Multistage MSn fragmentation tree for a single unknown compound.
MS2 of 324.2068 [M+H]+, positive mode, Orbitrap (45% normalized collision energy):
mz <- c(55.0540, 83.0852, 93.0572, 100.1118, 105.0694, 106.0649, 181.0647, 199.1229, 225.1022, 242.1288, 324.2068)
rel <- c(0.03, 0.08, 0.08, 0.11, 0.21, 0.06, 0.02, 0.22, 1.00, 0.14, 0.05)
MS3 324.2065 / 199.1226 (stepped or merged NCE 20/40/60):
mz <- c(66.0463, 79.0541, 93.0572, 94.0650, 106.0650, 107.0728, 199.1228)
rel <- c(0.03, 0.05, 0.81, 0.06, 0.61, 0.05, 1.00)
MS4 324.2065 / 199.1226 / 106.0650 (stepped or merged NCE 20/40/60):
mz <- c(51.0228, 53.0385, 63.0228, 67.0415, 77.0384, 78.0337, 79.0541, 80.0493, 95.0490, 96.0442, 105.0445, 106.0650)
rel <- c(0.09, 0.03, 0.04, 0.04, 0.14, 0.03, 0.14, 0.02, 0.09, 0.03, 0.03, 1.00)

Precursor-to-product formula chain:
C20H26N3O+, minus C7H11NO gives C13H15N2+, minus C6H7N gives C7H8N+
Which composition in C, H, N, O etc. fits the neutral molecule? C20H25N3O
Proposed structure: O=C(Nc1cccc(CCc2ccccn2)c1)NC1CCCCC1
